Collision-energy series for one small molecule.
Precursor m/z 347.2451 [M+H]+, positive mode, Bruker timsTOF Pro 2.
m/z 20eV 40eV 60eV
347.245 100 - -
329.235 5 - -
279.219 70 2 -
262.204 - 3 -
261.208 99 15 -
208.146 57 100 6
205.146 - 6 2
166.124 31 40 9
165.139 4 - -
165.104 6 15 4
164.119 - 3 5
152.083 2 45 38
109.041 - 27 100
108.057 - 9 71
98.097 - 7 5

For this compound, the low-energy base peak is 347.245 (C19H31N4O2+) and the high-energy base peak is 109.041 (C5H5N2O+).
- Assigned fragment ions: 279.219 C15H27N4O+, 261.208 C15H25N4+, 208.146 C11H18N3O+, 166.124 C10H16NO+, 165.104 C9H13N2O+, 152.083 C7H10N3O+, 109.041 C5H5N2O+, 108.057 C5H6N3+
- State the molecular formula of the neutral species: C19H30N4O2
- Name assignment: 1-[1-(butan-2-yl)-5-methyl-1H-pyrazole-3-carbonyl]-4-cyclopropanecarbonyl-2,2-dimethylpiperazine
- Suggested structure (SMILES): N1(C(=O)C2CC2)CCN(C(=O)c2cc(C)n(C(C)CC)n2)C(C)(C)C1
